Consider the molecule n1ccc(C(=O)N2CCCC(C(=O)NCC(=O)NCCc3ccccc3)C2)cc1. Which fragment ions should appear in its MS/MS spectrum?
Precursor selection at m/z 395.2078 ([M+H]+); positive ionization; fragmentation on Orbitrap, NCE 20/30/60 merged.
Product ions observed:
mz         rel_int
=====================
78.0335    184
105.0696   127
106.0284   1000
122.0963   79
189.1021   132
217.0972   828
246.1237   109
274.1188   479
